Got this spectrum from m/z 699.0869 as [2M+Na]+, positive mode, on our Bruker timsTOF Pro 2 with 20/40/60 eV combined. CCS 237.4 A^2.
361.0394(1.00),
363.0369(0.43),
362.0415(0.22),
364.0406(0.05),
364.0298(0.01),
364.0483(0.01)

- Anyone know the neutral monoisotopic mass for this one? 338.0492
- Assigned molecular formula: C15H15ClN2O3S
